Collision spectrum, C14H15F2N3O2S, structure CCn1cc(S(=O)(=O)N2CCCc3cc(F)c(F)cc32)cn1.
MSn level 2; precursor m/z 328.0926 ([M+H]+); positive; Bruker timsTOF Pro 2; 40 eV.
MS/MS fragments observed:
69.0445 / 3%; 81.0456 / 7%; 95.0616 / 3%; 96.0686 / 100%; 97.0759 / 20%; 114.9966 / 3%; 133.0070 / 6%; 140.0439 / 3%; 148.0560 / 8%; 153.0380 / 6%; 154.0468 / 8%; 161.0383 / 39%; 168.0627 / 89%; 169.0699 / 74%
